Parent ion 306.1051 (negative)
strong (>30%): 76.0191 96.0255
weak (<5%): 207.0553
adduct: [M-H]-
formula: C18H14FN3O
fragments: 96.0255 C5H3FN-, 76.0191 C5H2N-
name: 3-fluoro-N-{4-[(pyridin-4-yl)methyl]phenyl}pyridine-4-carboxamide
smiles: O=C(Nc1ccc(Cc2ccncc2)cc1)c1ccncc1F
instrument: Bruker timsTOF Pro 2
collision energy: 60 eV
ccs: 178.8
